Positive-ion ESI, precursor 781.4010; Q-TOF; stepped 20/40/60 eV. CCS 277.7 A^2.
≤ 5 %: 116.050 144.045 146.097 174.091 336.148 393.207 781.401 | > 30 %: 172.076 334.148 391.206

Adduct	[2M+H]+
Formula	C21H30N2O3S
Fragments	334.148 C18H24NO3S+, 174.091 C11H12NO+, 172.076 C11H10NO+
Smiles	O=C(NC1CC1)c1ccc(CN(C2CC2)S(=O)(=O)CC2CCCCC2)cc1
